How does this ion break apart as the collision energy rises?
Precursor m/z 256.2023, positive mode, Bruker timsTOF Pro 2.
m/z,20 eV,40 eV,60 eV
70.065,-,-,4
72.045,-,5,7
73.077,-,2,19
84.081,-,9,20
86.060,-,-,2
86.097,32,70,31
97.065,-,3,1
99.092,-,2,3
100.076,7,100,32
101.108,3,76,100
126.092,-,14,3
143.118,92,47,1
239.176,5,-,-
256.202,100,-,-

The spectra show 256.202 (C13H26N3O2+) as the strongest signal at low energy, with 101.108 (C5H13N2+) taking its place at high energy.
{"adduct": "[M+H]+", "fragments": "143.118 C7H15N2O+; 126.092 C7H12NO+; 101.108 C5H13N2+; 100.076 C5H10NO+; 86.097 C5H12N+; 84.081 C5H10N+; 73.077 C3H9N2+", "formula": "C13H25N3O2", "smiles": "CC(=O)N1CCCN(C(=O)C(N)CC(C)C)CC1"}
